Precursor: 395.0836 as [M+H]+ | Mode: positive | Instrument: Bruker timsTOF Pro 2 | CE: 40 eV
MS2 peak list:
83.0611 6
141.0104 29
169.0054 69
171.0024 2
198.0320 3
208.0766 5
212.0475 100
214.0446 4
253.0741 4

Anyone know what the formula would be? C18H19ClN2O4S. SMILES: O=C(O)c1ccc(CN2CCN(S(=O)(=O)c3ccccc3)CC2)cc1Cl. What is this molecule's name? 4-{[4-(benzenesulfonyl)piperazin-1-yl]methyl}-2-chlorobenzoic acid.
